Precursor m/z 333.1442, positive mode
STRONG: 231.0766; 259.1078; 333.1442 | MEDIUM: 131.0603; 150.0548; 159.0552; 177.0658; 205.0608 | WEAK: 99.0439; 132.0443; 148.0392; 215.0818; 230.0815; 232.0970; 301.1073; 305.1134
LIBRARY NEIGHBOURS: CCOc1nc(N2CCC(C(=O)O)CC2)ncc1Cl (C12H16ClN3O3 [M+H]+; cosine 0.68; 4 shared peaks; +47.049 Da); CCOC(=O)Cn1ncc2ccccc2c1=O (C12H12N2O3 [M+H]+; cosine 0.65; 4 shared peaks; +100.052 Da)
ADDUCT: [M+H]+
CANDIDATE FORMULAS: C15H22F2N2O2S (-0.2 ppm), C17H20N2O5 (-0.9 ppm), C10H26ClN4O4P (-3.3 ppm), C11H26Cl2N4O3 (-3.8 ppm), C16H23F2O3P (+4.9 ppm); 29 CHNOPSFCl formulas within 5 ppm
FORMULA: C17H20N2O5
PRECURSOR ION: C17H21N2O5+
NEUTRAL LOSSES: C2H4 (ethylene) to 305.1134
SMILES: c1(C(CC)C(=O)OCC)cc2n(c(=O)c1C#N)CCC21OCCO1
INSTRUMENT: Orbitrap ID-X
COLLISION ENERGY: merged NCE 20/30/60
